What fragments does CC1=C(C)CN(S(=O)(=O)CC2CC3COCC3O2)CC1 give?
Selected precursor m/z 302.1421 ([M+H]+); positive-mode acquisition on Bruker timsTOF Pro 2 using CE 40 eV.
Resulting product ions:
strong (>30%): 69.034 [C4H5O+] 79.055 [C6H7+] 81.071 [C6H9+] 83.050 [C5H7O+] 95.050 [C6H7O+] 95.086 [C7H11+] 113.060 [C6H9O2+] 191.038 [C7H11O4S+]
medium (5-30%): 67.055 [C5H7+] 77.039 [C6H5+] 81.034 [C5H5O+] 86.061 91.055 [C7H7+] 93.070 [C7H9+] 96.081 [C6H10N+] 97.066 [C6H9O+] 109.065 [C7H9O+] 125.061 [C7H9O2+] 127.075 [C7H11O2+] 176.039 [C6H10NO3S+]
